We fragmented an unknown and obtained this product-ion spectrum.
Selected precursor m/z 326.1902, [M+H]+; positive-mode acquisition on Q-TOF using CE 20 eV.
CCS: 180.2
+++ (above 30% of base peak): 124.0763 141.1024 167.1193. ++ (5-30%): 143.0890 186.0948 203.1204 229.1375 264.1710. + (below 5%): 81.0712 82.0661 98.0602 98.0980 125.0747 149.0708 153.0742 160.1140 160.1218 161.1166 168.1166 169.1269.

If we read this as [M+H]+, the neutral should be 326.1902 - 1.0073 = 325.1829 Da.
26 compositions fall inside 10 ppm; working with C16H27N3O2S (+1.6 ppm; RDBE 5).
Subformula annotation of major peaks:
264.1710 C14H22N3O2+, loss of C2H6S
186.0948 C9H16NOS+, loss of C7H12N2O
167.1193 C9H15N2O+, loss of C7H13NOS
141.1024 C7H13N2O+, loss of C9H15NOS
124.0763 C7H10NO+, loss of C9H18N2OS
For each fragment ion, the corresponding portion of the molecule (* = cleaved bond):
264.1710 *C1CCCC(NC(=O)NC(C)c2c(C)noc2C)C1
186.0948 *C(=O)NC1CCCC(SCC)C1
167.1193 *C1CCCC(NC(=O)NC(*)C)C1
141.1024 *NC(C)c1c(C)noc1C
Compound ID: 3-[1-(3,5-dimethyl-1,2-oxazol-4-yl)ethyl]-1-[3-(ethylsulfanyl)cyclohexyl]urea; molecular formula C16H27N3O2S; SMILES CCSC1CCCC(NC(=O)NC(C)c2c(C)noc2C)C1
